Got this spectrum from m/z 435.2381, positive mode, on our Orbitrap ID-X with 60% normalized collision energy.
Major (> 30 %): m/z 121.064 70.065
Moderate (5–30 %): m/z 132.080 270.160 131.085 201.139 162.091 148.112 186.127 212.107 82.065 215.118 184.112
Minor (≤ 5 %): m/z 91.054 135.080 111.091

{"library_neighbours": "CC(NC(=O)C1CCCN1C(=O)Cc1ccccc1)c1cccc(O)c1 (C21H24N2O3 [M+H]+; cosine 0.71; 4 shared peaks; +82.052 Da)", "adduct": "[M+H]+", "formula": "C25H30N4O3", "fragments": "270.160 C16H20N3O+; 212.107 C14H14NO+; 201.139 C13H17N2+; 186.127 C13H16N+; 162.091 C10H12NO+; 132.080 C9H10N+; 121.064 C8H9O+; 70.065 C4H8N+", "smiles": "COc1cccc(CNC(=O)CN2CCC3(CC2)N=C(c2ccc(C)c(C)c2)C(=O)N3)c1"}
